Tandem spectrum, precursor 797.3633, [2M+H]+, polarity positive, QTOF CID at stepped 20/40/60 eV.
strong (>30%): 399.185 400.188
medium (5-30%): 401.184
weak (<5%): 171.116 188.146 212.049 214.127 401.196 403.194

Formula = C21H26N4O2S
Rdbe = 11
Smiles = C1N(C(=O)Nc2nnc(C3CCOCC3)s2)CC(c2ccccc2)C12CCC2
